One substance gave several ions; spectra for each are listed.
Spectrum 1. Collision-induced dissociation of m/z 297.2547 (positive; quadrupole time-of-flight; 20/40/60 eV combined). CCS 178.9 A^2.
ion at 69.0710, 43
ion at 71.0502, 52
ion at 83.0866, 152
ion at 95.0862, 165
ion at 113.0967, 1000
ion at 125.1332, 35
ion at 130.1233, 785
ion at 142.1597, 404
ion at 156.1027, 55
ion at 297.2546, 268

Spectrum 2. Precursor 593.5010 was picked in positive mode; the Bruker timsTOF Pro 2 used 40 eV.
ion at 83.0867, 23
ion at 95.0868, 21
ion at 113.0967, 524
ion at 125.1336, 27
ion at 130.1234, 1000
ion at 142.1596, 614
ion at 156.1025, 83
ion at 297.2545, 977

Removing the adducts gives 296.2474 from 297.2547 as [M+H]+, 296.2469 from 593.5010 as [2M+H]+.
FORMULA	C17H32N2O2
FRAGMENTS	from the [2M+H]+ precursor, 297.2545 C17H33N2O2+; 156.1025 C8H14NO2+; 142.1596 C9H20N+; 130.1234 C7H16NO+; 113.0967 C7H13O+
SMILES	CC1CC(C)CC(CNC(=O)NCC2CCOCC2C)C1
